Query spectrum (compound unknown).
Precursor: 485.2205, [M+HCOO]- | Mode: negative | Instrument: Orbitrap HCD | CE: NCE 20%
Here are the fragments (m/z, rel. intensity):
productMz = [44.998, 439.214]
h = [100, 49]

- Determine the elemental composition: C24H29FN4O3
- What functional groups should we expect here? lactam; methoxy; tertiary amine; urea; benzene ring; aryl fluoride
- What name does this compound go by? 4-{1-[(4-FLUOROPHENYL)METHYL]-2-OXOPYRROLIDIN-3-YL}-N-(4-METHOXYPHENYL)-1,4-DIAZEPANE-1-CARBOXAMIDE
- Structure, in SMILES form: COc1ccc(NC(=O)N2CCCN(C3CCN(Cc4ccc(F)cc4)C3=O)CC2)cc1
